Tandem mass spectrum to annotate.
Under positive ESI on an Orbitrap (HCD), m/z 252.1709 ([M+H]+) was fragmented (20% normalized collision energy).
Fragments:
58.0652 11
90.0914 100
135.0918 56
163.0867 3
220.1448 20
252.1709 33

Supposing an [M+H]+ ion, M works out to 252.1709 - 1.0073 = 251.1636 Da.
The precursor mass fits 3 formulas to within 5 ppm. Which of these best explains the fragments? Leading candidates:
C13H21N3O2 +1.0 ppm, 100%
C10H22FN3O3 -3.6 ppm, 58%
C8H22ClN7 +4.4 ppm, 6%
Scoring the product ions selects C13H21N3O2 (mass error +1.0 ppm, RDBE 5).
Assigned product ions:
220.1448 C12H18N3O+, loss of methanol (CH4O)
135.0918 C8H11N2+, loss of C5H11NO2
90.0914 C4H12NO+, loss of C9H10N2O
58.0652 C3H8N+, loss of C10H14N2O2
Formula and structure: C13H21N3O2; COCCN(C)C(=O)C1CC(C)Cc2cn[nH]c21
